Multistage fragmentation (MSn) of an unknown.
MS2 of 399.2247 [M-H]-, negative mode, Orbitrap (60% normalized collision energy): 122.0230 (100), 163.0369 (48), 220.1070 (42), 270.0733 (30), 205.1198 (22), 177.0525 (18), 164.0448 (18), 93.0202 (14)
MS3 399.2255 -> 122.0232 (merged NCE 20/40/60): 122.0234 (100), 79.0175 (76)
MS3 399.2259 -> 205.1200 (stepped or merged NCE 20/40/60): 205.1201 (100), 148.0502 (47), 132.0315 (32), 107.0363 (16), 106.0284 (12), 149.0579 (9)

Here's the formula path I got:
C19H27N8O2- -(C10H14N2O2)-> C9H13N6-
What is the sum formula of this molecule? C19H28N8O2. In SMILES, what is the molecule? CCCCNc1nc(N)c2[nH]c(=O)n(Cc3ccc(OCCN(C)C)nc3)c2n1.
